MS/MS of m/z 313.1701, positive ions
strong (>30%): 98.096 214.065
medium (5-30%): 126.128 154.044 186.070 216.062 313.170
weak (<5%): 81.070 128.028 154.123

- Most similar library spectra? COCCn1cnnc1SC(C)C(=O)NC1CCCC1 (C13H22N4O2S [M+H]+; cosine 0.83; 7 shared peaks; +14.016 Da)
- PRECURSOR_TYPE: [M+H]+
- Candidate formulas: C11H25FN4O3S (-1.0 ppm), C14H30ClO3P (+2.3 ppm), C14H24N4O2S (+2.6 ppm), C13H28O6S (+6.9 ppm), C9H22F2N8S (-9.0 ppm); 28 CHNOPSFCl formulas within 10 ppm
- Chemical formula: C14H24N4O2S
- Which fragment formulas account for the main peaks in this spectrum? 214.065 C8H12N3O2S+; 154.044 C6H8N3S+; 98.096 C6H12N+
- How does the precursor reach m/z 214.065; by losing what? C6H13N
- In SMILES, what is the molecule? COCCn1cnnc1SC(C)C(=O)N1CCCCCC1
- Which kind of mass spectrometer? Bruker timsTOF Pro 2
- Energy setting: 20/40/60 eV combined
- Collision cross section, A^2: 173.2
